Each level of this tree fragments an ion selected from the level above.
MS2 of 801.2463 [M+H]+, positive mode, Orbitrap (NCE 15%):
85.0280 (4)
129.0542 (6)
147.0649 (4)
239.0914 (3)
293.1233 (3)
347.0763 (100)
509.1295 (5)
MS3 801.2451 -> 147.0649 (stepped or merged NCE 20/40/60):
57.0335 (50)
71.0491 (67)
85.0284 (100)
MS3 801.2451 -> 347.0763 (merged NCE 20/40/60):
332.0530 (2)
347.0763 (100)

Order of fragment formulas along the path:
C35H45O21+ -(C29H34O17)-> C6H11O4+
C35H45O21+ -(C18H30O13)-> C17H15O8+
- Formula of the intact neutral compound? C35H44O21
- Inferred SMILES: COc1cc(-c2oc3cc(O)c(OC)c(O)c3c(=O)c2OC2OC(COC3OC(C)C(O)C(O)C3O)C(O)C(O)C2OC2OC(C)C(O)C(O)C2O)ccc1O
